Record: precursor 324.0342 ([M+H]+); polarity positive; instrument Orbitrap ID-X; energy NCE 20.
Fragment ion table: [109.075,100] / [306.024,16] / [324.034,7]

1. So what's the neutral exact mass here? 323.0269
2. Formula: C13H14BrN3O2
3. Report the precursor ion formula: C13H15BrN3O2+
4. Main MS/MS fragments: 306.024 C13H13BrN3O+, 109.075 C6H9N2+
5. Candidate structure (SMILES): O=C(O)c1cc(Br)cc(NCCCn2cccn2)c1
